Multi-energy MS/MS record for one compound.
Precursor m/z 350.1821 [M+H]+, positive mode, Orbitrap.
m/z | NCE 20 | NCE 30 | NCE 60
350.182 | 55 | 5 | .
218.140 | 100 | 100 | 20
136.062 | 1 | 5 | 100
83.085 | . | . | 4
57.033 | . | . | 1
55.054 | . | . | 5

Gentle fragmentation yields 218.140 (C11H16N5+) as the main ion, while stronger fragmentation makes 136.062 (C5H6N5+) the main ion.
Question: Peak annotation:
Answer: 218.140 C11H16N5+, 136.062 C5H6N5+
Question: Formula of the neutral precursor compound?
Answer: C16H23N5O4
Question: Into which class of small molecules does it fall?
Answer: Purine nucleosides
Question: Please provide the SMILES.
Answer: OCC1OC(n2cnc3c(NC4CCCCC4)ncnc32)C(O)C1O
Question: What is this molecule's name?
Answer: N6-Cyclohexyladenosine
